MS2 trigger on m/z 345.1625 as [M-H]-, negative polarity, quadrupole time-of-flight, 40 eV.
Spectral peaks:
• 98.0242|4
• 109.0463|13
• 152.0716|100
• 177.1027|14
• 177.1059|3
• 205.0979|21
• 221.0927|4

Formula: C19H23FN2O3
Precursor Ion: C19H22FN2O3-
Fragments: 221.0927 C11H13N2O3-, 205.0979 C11H13N2O2-, 177.1027 C10H13N2O-, 152.0716 C8H10NO2-, 109.0463 C7H6F-, 98.0242 C4H4NO2-
Smiles: C1(=O)C2CCCCC2C(=O)N1C(C)C(=O)NCCc1cccc(F)c1
